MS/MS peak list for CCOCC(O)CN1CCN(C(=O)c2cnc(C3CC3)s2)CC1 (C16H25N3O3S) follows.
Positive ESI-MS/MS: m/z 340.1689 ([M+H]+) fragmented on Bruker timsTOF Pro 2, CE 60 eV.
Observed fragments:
124.022 / 100 <C6H6NS+>; 97.011 / 25; 152.017 / 13 <C7H6NOS+>; 80.050 / 11 <C5H6N+>; 126.018 / 5
Collision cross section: 187.5
